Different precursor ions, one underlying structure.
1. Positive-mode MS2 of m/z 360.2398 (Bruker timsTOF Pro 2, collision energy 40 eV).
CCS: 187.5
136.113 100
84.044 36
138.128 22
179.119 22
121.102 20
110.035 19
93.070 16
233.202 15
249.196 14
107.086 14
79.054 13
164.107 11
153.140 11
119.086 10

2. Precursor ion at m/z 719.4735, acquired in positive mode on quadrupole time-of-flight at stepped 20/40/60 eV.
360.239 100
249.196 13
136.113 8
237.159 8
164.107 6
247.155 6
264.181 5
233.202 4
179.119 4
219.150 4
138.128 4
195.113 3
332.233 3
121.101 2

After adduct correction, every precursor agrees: 359.2325 from 360.2398 as [M+H]+, 359.2331 from 719.4735 as [2M+H]+.
Question: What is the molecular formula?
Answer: C19H29N5O2
Question: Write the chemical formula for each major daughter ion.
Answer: from the [M+H]+ precursor, 179.119 C10H15N2O+; 138.128 C9H16N+; 136.113 C9H14N+; 121.102 C9H13+; 84.044 C4H6NO+
Question: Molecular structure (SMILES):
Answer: Cc1n[nH]nc1C(=O)N1CCC2(CCCC2NC(=O)CC2CC2C)CC1
Question: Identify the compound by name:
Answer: N-[8-(5-methyl-2H-1,2,3-triazole-4-carbonyl)-8-azaspiro[4.5]decan-1-yl]-2-(2-methylcyclopropyl)acetamide
